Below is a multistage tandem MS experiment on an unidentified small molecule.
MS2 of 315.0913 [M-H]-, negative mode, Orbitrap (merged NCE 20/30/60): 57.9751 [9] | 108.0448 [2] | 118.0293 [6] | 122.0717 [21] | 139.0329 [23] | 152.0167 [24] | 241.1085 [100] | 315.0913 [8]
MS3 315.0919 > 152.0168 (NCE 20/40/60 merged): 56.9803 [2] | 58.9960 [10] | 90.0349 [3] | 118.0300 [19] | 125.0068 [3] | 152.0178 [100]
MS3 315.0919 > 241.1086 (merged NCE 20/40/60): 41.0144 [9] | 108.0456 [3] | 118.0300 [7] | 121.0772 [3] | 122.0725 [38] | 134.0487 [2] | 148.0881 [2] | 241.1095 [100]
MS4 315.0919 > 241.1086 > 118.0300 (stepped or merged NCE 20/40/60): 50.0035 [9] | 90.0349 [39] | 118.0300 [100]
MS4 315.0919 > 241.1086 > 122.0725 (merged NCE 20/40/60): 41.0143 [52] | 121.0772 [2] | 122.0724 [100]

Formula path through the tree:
C15H15N4O2S- -(C8H9N3O)-> C7H6NOS-
{"formula": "C15H16N4O2S", "smiles": "Cc1cc(C)nc(SCC(=O)Nc2oc(C)c(C)c2C#N)n1"}
